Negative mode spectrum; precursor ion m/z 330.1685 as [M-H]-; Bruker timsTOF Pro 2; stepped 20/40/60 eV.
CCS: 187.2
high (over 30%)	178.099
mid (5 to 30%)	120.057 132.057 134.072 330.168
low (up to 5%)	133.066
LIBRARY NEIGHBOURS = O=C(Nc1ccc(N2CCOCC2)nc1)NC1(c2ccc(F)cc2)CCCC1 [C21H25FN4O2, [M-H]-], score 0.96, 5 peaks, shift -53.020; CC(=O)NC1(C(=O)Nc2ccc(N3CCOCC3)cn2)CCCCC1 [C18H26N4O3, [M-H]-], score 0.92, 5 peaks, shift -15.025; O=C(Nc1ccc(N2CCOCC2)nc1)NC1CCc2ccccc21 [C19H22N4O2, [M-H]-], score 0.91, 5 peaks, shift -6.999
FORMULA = C15H21N7O2
SMILES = CCn1cnnc1CNC(=O)Nc1ccc(N2CCOCC2)nc1
